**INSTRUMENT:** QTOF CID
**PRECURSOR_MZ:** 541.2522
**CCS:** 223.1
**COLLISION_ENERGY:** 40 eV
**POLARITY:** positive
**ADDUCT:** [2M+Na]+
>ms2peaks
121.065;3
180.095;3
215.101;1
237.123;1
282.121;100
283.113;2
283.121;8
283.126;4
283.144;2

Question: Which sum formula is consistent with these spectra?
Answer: C14H17N3O2
Question: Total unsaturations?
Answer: 8
Question: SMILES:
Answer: COc1ccccc1C(=O)N(C)Cc1cnn(C)c1
